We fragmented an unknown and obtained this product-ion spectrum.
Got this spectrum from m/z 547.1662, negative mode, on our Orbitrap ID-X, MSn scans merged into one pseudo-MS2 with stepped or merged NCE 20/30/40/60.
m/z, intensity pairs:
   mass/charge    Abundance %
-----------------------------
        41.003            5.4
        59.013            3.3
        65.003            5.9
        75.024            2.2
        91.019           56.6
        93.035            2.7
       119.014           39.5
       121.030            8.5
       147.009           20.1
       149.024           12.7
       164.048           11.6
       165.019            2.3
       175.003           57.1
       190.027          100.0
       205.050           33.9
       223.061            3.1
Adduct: [M-H]-
Formula: C23H32O15
Smiles: OC1C(CO)OC(CO)(OC2OC(CO)C(O)C(O)C2O)C1OC(=O)C=Cc1cc(OC)c(O)c(OC)c1
Name: Sibiricose A6
